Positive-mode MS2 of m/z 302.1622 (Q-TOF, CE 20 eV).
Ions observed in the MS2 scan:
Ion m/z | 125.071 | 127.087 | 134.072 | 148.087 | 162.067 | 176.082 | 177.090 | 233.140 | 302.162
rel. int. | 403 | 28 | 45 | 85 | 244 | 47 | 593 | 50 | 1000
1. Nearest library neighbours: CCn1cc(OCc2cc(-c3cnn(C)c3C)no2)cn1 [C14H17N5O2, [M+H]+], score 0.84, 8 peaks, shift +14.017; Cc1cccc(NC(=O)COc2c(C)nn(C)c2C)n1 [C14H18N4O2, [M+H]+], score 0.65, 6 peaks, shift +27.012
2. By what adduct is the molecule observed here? [M+H]+
3. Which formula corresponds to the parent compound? C15H19N5O2
4. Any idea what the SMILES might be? n1cc(-c2cc(COc3c(C)nn(C)c3C)on2)c(C)n1C
